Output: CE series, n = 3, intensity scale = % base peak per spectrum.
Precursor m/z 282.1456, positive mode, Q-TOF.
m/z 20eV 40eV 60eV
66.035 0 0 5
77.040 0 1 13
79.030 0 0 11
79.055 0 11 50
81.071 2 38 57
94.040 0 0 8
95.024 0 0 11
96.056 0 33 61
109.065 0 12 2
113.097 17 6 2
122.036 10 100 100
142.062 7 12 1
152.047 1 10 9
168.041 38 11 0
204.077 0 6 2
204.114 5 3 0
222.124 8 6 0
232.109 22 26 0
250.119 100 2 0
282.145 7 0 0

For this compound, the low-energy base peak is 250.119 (C12H16N3O3+) and the high-energy base peak is 122.036 (C5H4N3O+).
{"adduct": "[M+H]+", "fragments": "250.119 C12H16N3O3+, 232.109 C12H14N3O2+, 168.041 C6H6N3O3+, 142.062 C5H8N3O2+, 122.036 C5H4N3O+, 113.097 C7H13O+, 109.065 C7H9O+, 96.056 C4H6N3+", "formula": "C13H19N3O4", "smiles": "COC1(C(=O)Nc2ccn(CC(=O)O)n2)CCCCC1"}
